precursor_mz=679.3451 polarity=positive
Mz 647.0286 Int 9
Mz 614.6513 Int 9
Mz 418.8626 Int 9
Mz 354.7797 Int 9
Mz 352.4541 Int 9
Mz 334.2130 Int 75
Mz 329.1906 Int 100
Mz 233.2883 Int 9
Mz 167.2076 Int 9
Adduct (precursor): [2M+Na]+. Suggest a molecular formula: C19H24N2O3. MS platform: Bruker timsTOF Pro 2. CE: 20/40/60 eV combined. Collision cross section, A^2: 258.5.
